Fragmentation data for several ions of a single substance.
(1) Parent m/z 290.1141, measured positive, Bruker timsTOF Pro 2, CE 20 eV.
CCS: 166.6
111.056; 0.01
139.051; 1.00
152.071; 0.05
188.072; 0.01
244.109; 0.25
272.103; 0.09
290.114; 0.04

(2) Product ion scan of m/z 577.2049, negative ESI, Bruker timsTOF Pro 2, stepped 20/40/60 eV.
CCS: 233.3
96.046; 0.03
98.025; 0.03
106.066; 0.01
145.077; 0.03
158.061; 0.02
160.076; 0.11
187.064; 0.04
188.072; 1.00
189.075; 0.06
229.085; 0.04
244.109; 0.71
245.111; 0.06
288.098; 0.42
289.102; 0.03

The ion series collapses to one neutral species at 289.1068 from 290.1141 as [M+H]+, 289.1061 from 577.2049 as [2M-H]-.
State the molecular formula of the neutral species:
C14H15N3O4
Base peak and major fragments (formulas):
from the [2M-H]- precursor, 288.098 C14H14N3O4-; 244.109 C13H14N3O2-; 188.072 C11H10NO2-; 160.076 C10H10NO-
Deduced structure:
Cc1noc(CCC(=O)Nc2cccc(CC(=O)O)c2)n1
